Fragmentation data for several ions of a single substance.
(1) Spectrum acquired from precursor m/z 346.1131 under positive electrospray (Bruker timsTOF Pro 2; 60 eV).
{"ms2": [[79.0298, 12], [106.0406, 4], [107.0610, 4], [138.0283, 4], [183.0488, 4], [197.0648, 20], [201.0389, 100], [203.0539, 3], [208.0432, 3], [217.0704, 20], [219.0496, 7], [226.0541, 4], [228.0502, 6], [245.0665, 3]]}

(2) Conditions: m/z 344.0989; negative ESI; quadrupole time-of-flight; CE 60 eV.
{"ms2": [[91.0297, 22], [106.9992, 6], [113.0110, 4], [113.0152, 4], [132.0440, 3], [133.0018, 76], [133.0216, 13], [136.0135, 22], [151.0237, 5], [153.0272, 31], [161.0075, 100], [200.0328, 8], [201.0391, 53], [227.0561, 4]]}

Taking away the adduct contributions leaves 345.1058 from 346.1131 as [M+H]+, 345.1062 from 344.0989 as [M-H]-.
formula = C13H14F3N5O3
fragments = from the [M-H]- precursor, 201.0391 C7H4F3N4-
smiles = COC(=O)C(C)(C)NC(=O)c1cc(C)nc2nc(C(F)(F)F)nn12
